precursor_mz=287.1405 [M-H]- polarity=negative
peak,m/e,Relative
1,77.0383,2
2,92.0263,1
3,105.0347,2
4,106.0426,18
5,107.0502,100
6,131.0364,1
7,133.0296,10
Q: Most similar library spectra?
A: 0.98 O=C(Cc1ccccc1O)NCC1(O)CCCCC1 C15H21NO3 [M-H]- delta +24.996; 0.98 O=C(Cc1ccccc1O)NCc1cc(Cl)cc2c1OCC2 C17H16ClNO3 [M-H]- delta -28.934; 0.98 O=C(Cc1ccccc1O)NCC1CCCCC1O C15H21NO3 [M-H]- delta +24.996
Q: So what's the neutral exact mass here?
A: 288.1474
Q: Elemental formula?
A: C16H20N2O3
Q: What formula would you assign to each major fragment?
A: 133.0296 C8H5O2-; 107.0502 C7H7O-; 106.0426 C7H6O-
Q: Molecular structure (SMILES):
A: CC1CC1N1CC(NC(=O)Cc2ccccc2O)CC1=O
Q: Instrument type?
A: Bruker timsTOF Pro 2
Q: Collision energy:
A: 60 eV
Q: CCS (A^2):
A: 170.1
